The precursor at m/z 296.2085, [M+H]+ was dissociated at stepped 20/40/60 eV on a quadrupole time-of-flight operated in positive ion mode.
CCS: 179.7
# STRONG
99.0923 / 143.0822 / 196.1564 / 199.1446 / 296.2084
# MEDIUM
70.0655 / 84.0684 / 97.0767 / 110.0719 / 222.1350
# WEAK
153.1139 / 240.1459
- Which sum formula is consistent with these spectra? C14H25N5O2
- SMILES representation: CCc1nc(CN2CCN(C(=O)OCC(C)C)CC2)n[nH]1
